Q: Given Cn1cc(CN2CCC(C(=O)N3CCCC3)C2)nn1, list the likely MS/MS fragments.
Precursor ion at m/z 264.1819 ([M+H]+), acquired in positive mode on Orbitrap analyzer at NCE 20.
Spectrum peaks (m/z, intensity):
97.0759 27 C5H9N2+
98.0600 18 C5H8NO+
140.1069 51 C8H14NO+
165.1023 28 C9H13N2O+
181.1337 14 C10H17N2O+
195.1492 11
236.1759 18
264.1819 100 C13H22N5O+
